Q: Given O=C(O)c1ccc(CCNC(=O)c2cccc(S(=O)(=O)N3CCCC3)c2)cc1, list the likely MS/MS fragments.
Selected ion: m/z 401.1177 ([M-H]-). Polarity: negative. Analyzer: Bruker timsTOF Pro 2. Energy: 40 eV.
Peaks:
strong (>30%): 91.0562 [C7H7-] 134.0286 [C4H8NO2S-] 224.1091 [C15H14NO-] 288.0721 [C15H14NO3S-] 303.0818 [C15H15N2O3S-]
medium (5-30%): 120.0456 [C7H6NO-] 135.0465 [C8H7O2-] 156.0128 [C6H6NO2S-] 199.0173 [C7H7N2O3S-] 210.0588 [C10H12NO2S-] 240.1022 [C15H14NO2-] 357.1282 [C19H21N2O3S-]
weak (<5%): 61.9887 63.9637 [O2S-] 79.9819 [H2NO2S-] 102.0355 [C7H4N-] 141.0010 [C6H5O2S-] 199.0231 251.1202 315.0798 [C16H15N2O3S-]
